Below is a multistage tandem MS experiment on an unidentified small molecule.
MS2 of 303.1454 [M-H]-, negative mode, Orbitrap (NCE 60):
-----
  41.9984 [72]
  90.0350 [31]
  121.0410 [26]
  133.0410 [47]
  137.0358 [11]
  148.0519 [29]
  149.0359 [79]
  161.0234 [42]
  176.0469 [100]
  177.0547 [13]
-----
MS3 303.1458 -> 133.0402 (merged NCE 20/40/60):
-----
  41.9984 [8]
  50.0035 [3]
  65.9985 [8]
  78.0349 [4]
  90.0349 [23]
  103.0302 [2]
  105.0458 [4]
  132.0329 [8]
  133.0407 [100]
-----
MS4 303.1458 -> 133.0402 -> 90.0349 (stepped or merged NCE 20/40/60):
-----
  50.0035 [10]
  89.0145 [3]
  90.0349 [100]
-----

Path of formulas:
C15H19N4O3- -(C8H14N2O2)-> C7H5N2O- -(CHNO)-> C6H4N-
Formula: C15H20N4O3
Smiles: CC1CCN(C(=O)C(=O)N2CCc3c(nc[nH]c3=O)C2)CC1
